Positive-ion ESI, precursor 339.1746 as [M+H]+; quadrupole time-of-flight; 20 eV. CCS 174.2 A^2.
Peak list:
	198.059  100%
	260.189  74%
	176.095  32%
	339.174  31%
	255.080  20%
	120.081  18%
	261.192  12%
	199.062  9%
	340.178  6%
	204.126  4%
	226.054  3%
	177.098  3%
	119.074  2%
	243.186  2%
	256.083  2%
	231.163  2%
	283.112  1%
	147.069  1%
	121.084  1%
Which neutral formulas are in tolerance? C17H23F5O (+1.2 ppm), C15H20F2N6O (+1.9 ppm), C17H26N2O3S (+2.7 ppm), C22H26OS (-9.2 ppm), C16H25F3O4 (-9.4 ppm); 43 CHNOPSFCl formulas within 10 ppm
What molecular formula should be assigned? C17H26N2O3S
Peak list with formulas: 260.189 C16H24N2O+; 255.080 C11H15N2O3S+; 226.054 C10H12NO3S+; 204.126 C12H16N2O+; 198.059 C9H12NO2S+; 176.095 C10H12N2O+; 120.081 C8H10N+
Deduced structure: Cc1ccccc1N(CC(=O)N1CC(C)(C)C1(C)C)S(C)(=O)=O
